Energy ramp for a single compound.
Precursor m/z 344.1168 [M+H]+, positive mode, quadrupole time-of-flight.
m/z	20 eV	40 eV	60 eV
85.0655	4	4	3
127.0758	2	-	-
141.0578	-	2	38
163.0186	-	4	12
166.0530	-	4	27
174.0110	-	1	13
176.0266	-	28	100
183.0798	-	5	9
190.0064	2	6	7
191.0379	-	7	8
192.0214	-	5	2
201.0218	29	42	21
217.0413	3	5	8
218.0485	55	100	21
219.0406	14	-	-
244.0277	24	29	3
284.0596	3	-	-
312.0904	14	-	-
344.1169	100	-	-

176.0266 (C10H7ClN+) becomes the base peak at high energy, while 344.1169 (C18H19ClN3O2+) holds that role at low energy.
{"fragments": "312.0904 C17H15ClN3O+; 244.0277 C12H7ClN3O+; 218.0485 C11H9ClN3+; 176.0266 C10H7ClN+; 174.0110 C10H5ClN+; 141.0578 C10H7N+", "formula": "C18H18ClN3O2", "smiles": "COCC1(Cc2nc(Cc3ccc(Cl)c4cccnc34)no2)CC1", "name": "5-chloro-8-[(5-{[1-(methoxymethyl)cyclopropyl]methyl}-1,2,4-oxadiazol-3-yl)methyl]quinoline"}
